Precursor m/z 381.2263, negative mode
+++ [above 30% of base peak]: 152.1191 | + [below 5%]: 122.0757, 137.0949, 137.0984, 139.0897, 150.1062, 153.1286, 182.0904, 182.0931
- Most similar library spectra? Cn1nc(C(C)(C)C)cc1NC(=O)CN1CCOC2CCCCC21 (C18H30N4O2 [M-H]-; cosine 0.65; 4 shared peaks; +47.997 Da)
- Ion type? [M+HCOO]-
- Uncharged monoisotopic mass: 336.2274
- What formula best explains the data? C16H28N6O2
- Write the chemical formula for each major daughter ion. 152.1191 C8H14N3-
- Unsaturation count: 6
- Groups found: amide; tertiary amine; urea; piperidine; pyrazole
- Proposed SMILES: Cn1nc(C(C)(C)C)cc1NC(=O)NC1CCN(CC(N)=O)CC1
- Compound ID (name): 2-(4-{[(3-tert-butyl-1-methyl-1H-pyrazol-5-yl)carbamoyl]amino}piperidin-1-yl)acetamide
- Instrument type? Bruker timsTOF Pro 2
- CE: 40 eV
- CCS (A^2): 205.6
